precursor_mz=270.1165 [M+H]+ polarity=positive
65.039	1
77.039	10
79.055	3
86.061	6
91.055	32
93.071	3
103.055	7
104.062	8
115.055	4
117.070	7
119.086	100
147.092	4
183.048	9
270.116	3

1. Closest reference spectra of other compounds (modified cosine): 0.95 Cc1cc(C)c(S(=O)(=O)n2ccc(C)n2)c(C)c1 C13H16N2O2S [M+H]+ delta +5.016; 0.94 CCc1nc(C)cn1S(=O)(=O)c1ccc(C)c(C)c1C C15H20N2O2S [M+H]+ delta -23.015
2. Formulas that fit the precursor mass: C13H19NO3S (+2.4 ppm), C8H20ClN5OS (+5.6 ppm), C14H12FN5 (+5.8 ppm), C10H17F2NO5 (+6.5 ppm); 15 CHNOPSFCl formulas within 10 ppm
3. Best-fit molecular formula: C13H19NO3S
4. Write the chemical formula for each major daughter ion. 183.048 C9H11O2S+; 119.086 C9H11+; 104.062 C8H8+; 103.055 C8H7+; 77.039 C6H5+
5. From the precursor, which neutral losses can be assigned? C4H9NO (morpholine) to 183.048
6. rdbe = 5
7. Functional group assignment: sulfonamide; benzene ring; morpholine
8. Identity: 4-(2,4,6-trimethylbenzenesulfonyl)morpholine
9. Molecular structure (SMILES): Cc1cc(C)c(S(=O)(=O)N2CCOCC2)c(C)c1
10. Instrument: Bruker timsTOF Pro 2
11. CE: 20/40/60 eV combined
12. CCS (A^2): 154.7
